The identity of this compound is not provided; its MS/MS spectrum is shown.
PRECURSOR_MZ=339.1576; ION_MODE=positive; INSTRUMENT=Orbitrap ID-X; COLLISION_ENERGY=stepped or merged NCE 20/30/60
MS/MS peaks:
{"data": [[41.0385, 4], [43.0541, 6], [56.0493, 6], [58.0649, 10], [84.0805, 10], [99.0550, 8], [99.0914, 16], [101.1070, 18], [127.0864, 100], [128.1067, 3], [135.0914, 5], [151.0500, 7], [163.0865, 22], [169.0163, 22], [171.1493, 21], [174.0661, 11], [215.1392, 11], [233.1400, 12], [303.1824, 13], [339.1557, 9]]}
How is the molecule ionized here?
[M+H]+
MolecularFormula:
C16H23ClN4O2
Which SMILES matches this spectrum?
Cc1c(Cl)cncc1NC(=O)N1CCCN(C(=O)C(C)C)CC1
